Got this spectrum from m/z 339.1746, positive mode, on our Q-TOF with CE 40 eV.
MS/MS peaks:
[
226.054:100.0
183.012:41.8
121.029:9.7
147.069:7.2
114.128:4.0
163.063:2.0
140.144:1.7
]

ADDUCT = [M+H]+
FORMULA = C17H26N2O3S
SMILES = CCC1CCCCN1CCNC(=O)c1ccc(S(C)(=O)=O)cc1
